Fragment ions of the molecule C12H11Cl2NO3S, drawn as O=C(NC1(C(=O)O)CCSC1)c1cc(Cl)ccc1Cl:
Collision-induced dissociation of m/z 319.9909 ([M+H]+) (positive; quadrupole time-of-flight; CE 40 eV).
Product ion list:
m/z: 172.9562 relInt: 100 ion: C7H3Cl2O+, m/z: 144.9608 relInt: 24 ion: C6H3Cl2+, m/z: 102.0375 relInt: 7 ion: C4H8NS+, m/z: 85.0107 relInt: 2 ion: C4H5S+, m/z: 108.9844 relInt: 2 ion: C6H2Cl+
Ion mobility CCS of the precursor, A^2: 164.0
